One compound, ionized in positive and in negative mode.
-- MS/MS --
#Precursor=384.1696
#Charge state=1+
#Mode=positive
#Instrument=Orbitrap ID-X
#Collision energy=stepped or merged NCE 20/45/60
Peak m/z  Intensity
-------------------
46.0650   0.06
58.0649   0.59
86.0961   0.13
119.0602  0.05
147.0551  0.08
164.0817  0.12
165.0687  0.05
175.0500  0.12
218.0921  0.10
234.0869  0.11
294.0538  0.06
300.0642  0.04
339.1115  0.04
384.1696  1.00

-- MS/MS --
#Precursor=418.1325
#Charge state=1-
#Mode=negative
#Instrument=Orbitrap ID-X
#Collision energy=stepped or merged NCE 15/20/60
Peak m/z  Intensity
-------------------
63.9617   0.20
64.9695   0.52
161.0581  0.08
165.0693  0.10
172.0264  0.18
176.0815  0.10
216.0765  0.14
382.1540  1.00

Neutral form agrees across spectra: 383.1623 from 384.1696 as [M+H]+; 383.1631 from 418.1325 as [M+Cl]-.
{"formula": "C16H25N5O4S", "fragments": "from the [M+H]+ precursor, 294.0538 C12H12N3O4S+; 175.0500 C9H7N2O2+; 147.0551 C8H7N2O+; 86.0961 C5H12N+; 58.0649 C3H8N+", "smiles": "Cc1oc(-c2[nH]ncc2C(=O)N(C)C)cc1S(=O)(=O)NCCCN(C)C", "name": "5-(4-{[3-(DIMETHYLAMINO)PROPYL]SULFAMOYL}-5-METHYLFURAN-2-YL)-N,N-DIMETHYL-1H-PYRAZOLE-4-CARBOXAMIDE"}
